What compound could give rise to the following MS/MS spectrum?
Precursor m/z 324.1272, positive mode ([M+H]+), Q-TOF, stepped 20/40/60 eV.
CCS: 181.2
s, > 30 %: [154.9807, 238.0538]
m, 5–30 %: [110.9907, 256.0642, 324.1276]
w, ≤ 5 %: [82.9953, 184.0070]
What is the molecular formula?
C16H21NO4S
What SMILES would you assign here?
C1(OC2CCN(C(=O)c3ccc(C(=O)O)s3)CC2)CCCC1
Substance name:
5-[4-(cyclopentyloxy)piperidine-1-carbonyl]thiophene-2-carboxylic acid
